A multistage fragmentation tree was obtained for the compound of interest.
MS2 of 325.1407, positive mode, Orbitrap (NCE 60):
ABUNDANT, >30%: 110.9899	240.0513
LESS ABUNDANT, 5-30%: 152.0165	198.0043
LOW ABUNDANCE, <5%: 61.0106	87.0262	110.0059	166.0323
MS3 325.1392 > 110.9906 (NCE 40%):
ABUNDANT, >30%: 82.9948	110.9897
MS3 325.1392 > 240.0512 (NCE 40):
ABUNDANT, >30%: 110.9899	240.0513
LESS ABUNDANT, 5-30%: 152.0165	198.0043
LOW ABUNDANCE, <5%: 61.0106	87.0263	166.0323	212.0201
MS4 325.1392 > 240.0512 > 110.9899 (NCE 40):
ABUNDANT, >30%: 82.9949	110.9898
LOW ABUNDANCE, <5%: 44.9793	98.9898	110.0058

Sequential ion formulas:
C16H25N2OS2+ -(C11H22N2S)-> C5H3OS+
C16H25N2OS2+ -(C5H11N)-> C11H14NOS2+ -(C6H11NS)-> C5H3OS+
1. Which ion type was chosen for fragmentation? [M+H]+
2. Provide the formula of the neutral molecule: C16H24N2OS2
3. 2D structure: O=C(c1cccs1)N1CCCSCC1CN1CCCCC1
